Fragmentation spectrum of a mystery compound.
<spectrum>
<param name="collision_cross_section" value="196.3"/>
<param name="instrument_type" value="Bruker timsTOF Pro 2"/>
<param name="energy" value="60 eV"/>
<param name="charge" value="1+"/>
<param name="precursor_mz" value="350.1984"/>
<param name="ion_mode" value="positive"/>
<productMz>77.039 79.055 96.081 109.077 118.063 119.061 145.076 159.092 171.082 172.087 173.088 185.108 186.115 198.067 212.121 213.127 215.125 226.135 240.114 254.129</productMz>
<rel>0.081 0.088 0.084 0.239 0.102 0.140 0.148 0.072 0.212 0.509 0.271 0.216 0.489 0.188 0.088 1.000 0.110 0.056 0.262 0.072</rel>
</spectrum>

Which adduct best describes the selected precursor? [M+H]+. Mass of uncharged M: 349.1903. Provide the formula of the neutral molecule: C20H23N5O. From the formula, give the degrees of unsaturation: 12. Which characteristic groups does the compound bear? amide, benzene ring, imidazole, pyrazole. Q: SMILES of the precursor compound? Cc1n[nH]c(C)c1CC(=O)Nc1ccc(-c2ncc3n2CCCC3)cc1.
